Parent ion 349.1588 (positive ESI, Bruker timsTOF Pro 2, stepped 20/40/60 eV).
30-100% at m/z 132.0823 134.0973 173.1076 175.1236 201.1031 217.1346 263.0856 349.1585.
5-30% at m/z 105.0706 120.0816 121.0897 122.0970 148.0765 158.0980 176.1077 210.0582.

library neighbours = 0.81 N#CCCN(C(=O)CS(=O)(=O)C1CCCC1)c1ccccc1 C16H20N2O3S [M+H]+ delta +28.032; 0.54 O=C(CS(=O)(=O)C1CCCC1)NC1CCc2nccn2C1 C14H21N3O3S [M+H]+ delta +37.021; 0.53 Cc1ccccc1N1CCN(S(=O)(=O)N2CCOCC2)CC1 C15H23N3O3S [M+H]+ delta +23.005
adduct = [M+H]+
formula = C18H24N2O3S
fragments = 263.0856 C13H15N2O2S+, 217.1346 C13H17N2O+, 173.1076 C11H13N2+, 134.0973 C9H12N+, 132.0823 C9H10N+
smiles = Cc1cccc(N(CCC#N)C(=O)CS(=O)(=O)C2CCCC2)c1C
